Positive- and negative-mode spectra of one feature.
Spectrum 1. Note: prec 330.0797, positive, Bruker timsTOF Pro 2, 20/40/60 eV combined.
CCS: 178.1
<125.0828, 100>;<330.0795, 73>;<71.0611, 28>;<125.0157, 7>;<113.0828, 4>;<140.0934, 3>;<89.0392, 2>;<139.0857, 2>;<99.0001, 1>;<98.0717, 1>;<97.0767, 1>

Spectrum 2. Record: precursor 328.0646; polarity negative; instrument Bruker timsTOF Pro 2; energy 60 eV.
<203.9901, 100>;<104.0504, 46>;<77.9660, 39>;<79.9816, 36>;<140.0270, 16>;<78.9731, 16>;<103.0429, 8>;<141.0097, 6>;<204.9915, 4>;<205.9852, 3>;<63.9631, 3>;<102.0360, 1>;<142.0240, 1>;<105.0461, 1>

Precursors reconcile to 329.0724 from 330.0797 as [M+H]+; 329.0719 from 328.0646 as [M-H]-.
Question: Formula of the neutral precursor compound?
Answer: C12H16ClN5O2S
Question: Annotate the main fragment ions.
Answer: from the [M-H]- precursor, 203.9901 C7H7ClNO2S-; 79.9816 H2NO2S-; 77.9660 NO2S-
Question: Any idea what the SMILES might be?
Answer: Cc1ccc(S(=O)(=O)NCc2nnc(N(C)C)[nH]2)cc1Cl
Question: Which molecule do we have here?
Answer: 3-chloro-N-{[5-(dimethylamino)-4H-1,2,4-triazol-3-yl]methyl}-4-methylbenzene-1-sulfonamide
